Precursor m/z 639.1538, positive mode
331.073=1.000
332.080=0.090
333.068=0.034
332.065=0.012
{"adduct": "[2M+Na]+", "neutral_mass": "308.0831", "formula": "C14H16N2O4S", "instrument": "Bruker timsTOF Pro 2", "collision_energy": "20 eV", "ccs": "234.9"}
